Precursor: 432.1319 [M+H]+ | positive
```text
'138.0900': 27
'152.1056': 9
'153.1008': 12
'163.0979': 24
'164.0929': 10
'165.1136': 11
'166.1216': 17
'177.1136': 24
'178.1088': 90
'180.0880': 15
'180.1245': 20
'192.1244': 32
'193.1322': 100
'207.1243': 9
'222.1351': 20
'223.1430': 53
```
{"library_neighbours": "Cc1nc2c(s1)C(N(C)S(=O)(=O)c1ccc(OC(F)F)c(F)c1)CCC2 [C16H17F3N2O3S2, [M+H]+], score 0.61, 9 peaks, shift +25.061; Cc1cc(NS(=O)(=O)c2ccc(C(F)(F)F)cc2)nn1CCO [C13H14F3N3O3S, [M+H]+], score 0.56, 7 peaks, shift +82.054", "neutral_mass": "431.1239", "candidate_formulas": "C13H23ClF5N3O5 (0.0 ppm), C17H20F3N5O3S (+1.7 ppm), C12H21ClF3N9OS (+3.7 ppm); 110 CHNOPSFCl formulas within 5 ppm", "formula": "C17H20F3N5O3S", "fragments": "193.1322 C9H15N5+, 192.1244 C9H14N5+, 178.1088 C8H12N5+", "smiles": "C1COCCN1c1ncc(NS(=O)(=O)c2cccc(C(F)(F)F)c2)c(N(C)C)n1", "instrument": "Orbitrap ID-X", "collision_energy": "45% (normalized)"}
